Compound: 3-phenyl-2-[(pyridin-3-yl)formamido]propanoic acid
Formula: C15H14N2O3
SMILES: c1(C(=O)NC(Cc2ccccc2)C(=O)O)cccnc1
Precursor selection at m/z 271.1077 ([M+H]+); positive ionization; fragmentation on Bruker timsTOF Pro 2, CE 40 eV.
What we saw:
**high** 78.034 79.042 106.029 134.048 225.103
**mid** 80.049 196.076 198.091
